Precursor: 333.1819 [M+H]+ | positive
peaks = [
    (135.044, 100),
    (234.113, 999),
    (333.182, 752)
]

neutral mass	332.1736
candidate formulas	C11H21F5N6 (-0.5 ppm), C18H24N2O4 (+3.1 ppm), C18H24F4O (-5.1 ppm), C14H28F3O3P (+5.4 ppm), C13H22F2N6O2 (-7.8 ppm); 36 CHNOPSFCl formulas within 10 ppm
formula	C18H24N2O4
groups	amide; methoxy; tertiary amine; benzene ring; pyrrolidine
smiles	COC1CC(C(=O)N2CCCC2)N(Cc2cccc3c2OCO3)C1
instrument	Bruker timsTOF Pro 2
collision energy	20 eV
ccs	173.8
